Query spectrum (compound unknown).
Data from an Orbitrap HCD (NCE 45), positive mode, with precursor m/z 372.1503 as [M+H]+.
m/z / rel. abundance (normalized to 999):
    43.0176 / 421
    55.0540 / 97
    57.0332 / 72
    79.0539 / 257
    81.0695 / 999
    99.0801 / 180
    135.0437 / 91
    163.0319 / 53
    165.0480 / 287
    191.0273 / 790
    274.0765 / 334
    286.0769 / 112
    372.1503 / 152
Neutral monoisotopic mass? 371.1416
Precursor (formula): C18H22N5O2S+
Note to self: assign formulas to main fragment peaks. 286.0769 C13H12N5OS+; 274.0765 C12H12N5OS+; 191.0273 C9H7N2OS+; 165.0480 C8H9N2S+; 99.0801 C6H11O+; 81.0695 C6H9+; 79.0539 C6H7+; 43.0176 C2H3O+
Annotation, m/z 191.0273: C9H7N2OS+
Neutral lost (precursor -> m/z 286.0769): C5H10O
Composition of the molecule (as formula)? C18H21N5O2S
Sum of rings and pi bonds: 11
Functional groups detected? amide; pyrazole; thiazole
Proposed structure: Cc1nc(-n2cccc2)sc1C(=O)Nc1cnn(CC2CCCCO2)c1
